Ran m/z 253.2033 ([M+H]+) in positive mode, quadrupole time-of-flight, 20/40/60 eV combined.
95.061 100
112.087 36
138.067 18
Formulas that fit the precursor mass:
C10H25FN4O2 (-0.5 ppm), C13H24N4O (+4.0 ppm)
MolecularFormula:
C13H24N4O
What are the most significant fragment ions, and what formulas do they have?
138.067 C6H8N3O+, 112.087 C5H10N3+, 95.061 C5H7N2+
Enter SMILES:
CCC(CC)(CC)NC(=O)NCc1nccn1C
